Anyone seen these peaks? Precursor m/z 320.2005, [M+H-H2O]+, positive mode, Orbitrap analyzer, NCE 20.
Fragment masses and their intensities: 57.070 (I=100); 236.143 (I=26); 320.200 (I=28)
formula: C22H27NO2
fragments: 236.143 C17H18N+, 57.070 C4H9+
smiles: c1ccccc1C(O)(c1ccccc1)C1CCCN1C(=O)C(C)(C)C
